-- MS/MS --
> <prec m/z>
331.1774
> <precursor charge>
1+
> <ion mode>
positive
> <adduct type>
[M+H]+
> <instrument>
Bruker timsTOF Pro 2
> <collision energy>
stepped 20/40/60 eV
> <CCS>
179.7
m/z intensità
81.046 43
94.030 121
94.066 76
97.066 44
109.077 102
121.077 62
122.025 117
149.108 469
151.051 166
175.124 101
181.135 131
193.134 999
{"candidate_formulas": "C16H27ClN2O3 (-2.7 ppm), C17H22N4O3 (+2.8 ppm), C14H26ClF3N2O (+4.7 ppm), C17H25ClF2N2 (+8.1 ppm); 37 CHNOPSFCl formulas within 10 ppm", "formula": "C17H22N4O3", "fragments": "193.134 C11H17N2O+; 151.051 C7H7N2O2+; 149.108 C9H13N2+", "smiles": "CCn1cc(C2OCCCC2CNC(=O)c2ncccc2O)cn1"}
